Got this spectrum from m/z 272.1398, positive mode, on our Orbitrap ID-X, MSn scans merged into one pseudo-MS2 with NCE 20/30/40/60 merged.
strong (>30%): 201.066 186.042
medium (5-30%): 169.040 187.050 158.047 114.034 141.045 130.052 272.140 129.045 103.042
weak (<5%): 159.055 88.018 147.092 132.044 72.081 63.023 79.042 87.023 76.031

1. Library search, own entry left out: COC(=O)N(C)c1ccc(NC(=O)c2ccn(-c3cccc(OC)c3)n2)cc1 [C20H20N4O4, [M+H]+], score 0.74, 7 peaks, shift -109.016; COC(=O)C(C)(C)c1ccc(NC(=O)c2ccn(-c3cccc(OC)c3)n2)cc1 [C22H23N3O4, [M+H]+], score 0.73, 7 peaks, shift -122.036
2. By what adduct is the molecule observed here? [M+H]+
3. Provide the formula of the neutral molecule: C15H17N3O2
4. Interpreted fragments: 201.066 C11H9N2O2+; 187.050 C10H7N2O2+; 186.042 C10H6N2O2+; 169.040 C10H5N2O+; 158.047 C9H6N2O+
5. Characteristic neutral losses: C4H9N (pyrrolidine) to 201.066
6. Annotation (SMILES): COc1ccc2cc(NC(=O)N3CCCC3)ccc2n1
